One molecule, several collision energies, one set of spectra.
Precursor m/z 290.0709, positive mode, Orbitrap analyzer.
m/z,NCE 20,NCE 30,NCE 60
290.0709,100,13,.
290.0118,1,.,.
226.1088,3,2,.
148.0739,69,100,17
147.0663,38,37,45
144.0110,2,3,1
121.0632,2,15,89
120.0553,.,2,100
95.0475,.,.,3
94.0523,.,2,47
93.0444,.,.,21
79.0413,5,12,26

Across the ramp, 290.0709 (C12H12N5O2S+) is the base peak at the low end and 120.0553 (C6H6N3+) at the high end.
adduct: [M+H]+
formula: C12H11N5O2S
smiles: Cc1cnn2cc(NS(=O)(=O)c3cccnc3)cnc12
